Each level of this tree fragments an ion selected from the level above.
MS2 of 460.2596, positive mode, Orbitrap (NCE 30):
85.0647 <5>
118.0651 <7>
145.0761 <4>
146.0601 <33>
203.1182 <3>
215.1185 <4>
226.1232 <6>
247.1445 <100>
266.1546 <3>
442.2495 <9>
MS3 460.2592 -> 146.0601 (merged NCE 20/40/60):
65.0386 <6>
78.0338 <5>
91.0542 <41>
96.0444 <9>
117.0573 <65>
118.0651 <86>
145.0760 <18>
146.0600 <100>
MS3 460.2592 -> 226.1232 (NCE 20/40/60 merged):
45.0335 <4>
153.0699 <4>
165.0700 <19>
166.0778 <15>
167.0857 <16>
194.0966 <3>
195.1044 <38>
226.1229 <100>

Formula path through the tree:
C28H34N3O3+ -(C19H26N2O2)-> C9H8NO+
C28H34N3O3+ -(C13H18N2O2)-> C15H16NO+
adduct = [M+H]+
formula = C28H33N3O3
smiles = COCc1ccc(-c2ccc(N(CC(N)C(C)OC)C(=O)C3CC3c3ccccn3)cc2)cc1
